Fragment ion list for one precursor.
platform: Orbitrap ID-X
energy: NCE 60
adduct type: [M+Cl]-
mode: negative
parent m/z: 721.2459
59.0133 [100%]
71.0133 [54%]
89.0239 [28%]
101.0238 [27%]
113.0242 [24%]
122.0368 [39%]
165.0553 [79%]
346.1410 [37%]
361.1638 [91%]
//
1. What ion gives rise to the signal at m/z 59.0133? C2H3O2-
2. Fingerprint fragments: 113.0242 = hexuronic-acid or hexose ring fragment; 59.0133 = acetate or sugar cross-ring ion
3. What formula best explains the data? C32H46O16
4. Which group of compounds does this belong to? Lignan glycosides
5. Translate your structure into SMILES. c1(OC)cc(CC(COC2OC(CO)C(O)C(O)C2O)C(COC2OC(CO)C(O)C(O)C2O)Cc2ccc(O)c(OC)c2)ccc1O
6. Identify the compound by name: Secoisolariciresinol diglucoside
